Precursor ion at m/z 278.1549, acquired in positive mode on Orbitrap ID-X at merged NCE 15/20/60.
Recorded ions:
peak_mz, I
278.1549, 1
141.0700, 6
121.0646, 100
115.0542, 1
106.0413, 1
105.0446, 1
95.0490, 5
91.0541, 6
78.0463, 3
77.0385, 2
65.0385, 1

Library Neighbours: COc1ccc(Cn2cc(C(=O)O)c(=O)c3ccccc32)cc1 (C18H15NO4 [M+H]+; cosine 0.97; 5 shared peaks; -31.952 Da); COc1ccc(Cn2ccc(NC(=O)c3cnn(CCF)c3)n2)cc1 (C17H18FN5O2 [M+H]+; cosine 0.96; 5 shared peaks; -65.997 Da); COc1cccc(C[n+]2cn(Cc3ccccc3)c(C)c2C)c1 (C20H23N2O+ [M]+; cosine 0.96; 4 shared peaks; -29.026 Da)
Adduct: [M+H]+
Neutral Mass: 277.1467
Candidate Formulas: C11H21ClFN5 (+2.4 ppm), C19H19NO (+3.5 ppm), C13H21F2NO3 (-4.8 ppm), C9H17F2N7O (+4.9 ppm); 8 CHNOPSFCl formulas within 5 ppm
Formula: C19H19NO
Class: Naphthalenes
Smiles: COc1ccc(CNCc2cccc3ccccc23)cc1
Name: N-(4-Methoxybenzyl)-1-(naphthalen-1-yl)methanamine
